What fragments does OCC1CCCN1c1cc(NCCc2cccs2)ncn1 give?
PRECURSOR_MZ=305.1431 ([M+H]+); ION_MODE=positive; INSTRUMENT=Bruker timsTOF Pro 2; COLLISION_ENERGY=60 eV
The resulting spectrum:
207.1248 13
189.1131 10
177.1141 49
162.0913 13
161.0943 13
161.0817 12
149.0820 15
148.0872 17
148.0753 20
147.0667 10
136.0749 9
135.0676 24
123.0674 12
119.0485 22
111.0270 100
109.0641 10
108.0570 8
107.0486 10
81.0460 11
77.0392 22
